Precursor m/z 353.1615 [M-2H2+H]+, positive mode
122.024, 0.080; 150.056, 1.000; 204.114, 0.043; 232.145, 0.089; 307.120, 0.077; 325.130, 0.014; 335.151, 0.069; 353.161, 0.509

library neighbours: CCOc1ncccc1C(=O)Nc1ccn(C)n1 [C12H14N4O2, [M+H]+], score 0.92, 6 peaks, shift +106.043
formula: C19H24N4O3
fragments: 232.145 C13H18N3O+, 150.056 C8H8NO2+, 122.024 C6H4NO2+
rdbe: 10
smiles: CCc1occc1C(=O)NC1CCC(=O)N(C2CC2)C1c1ccnn1C
instrument: Bruker timsTOF Pro 2
collision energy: 20 eV
ccs: 181.8
